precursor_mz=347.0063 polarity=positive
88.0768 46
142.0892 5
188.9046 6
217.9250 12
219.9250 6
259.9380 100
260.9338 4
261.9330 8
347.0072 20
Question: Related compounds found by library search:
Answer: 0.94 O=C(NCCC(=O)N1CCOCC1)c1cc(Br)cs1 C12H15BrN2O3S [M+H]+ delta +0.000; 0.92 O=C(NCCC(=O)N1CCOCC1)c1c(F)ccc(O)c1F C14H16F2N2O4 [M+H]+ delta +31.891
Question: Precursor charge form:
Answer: [M+H]+
Question: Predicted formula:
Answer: C12H15BrN2O3S
Question: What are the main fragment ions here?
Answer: 259.9380 C8H7BrNO2S+, 88.0768 C4H10NO+
Question: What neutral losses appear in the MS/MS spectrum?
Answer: C4H9NO (morpholine) to 259.9380
Question: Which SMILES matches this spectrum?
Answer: O=C(NCCC(=O)N1CCOCC1)c1csc(Br)c1
Question: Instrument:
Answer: Bruker timsTOF Pro 2
Question: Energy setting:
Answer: 20 eV
Question: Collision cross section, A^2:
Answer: 172.5
